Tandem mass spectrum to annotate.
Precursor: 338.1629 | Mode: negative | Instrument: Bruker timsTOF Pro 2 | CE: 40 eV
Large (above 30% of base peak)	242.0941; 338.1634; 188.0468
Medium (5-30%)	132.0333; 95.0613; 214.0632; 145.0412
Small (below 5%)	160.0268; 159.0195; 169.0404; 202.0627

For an [M-H]- ion, the uncharged species has mass 338.1629 + 1.0073 = 339.1702 Da.
Formula: C18H21N5O2, +1.9 ppm, RDBE 11 (one of 34 candidates at 10 ppm).
The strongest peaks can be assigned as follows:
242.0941 C13H12N3O2-, loss of C5H8N2
214.0632 C11H8N3O2-, loss of C7H12N2
188.0468 C9H6N3O2-, loss of C9H14N2
145.0412 C8H5N2O-, loss of C10H15N3O
95.0613 C5H7N2-, loss of C13H13N3O2
For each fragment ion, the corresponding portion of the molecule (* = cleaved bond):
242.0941 *C1CCCN(C(=O)c2ccc3[nH]c(=O)[nH]c3c2)C1
95.0613 *n1nc(C)cc1C
The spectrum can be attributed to 5-[3-(3,5-dimethyl-1H-pyrazol-1-yl)piperidine-1-carbonyl]-2,3-dihydro-1H-1,3-benzodiazol-2-one, C18H21N5O2, Cc1cc(C)n(C2CCCN(C(=O)c3ccc4[nH]c(=O)[nH]c4c3)C2)n1.
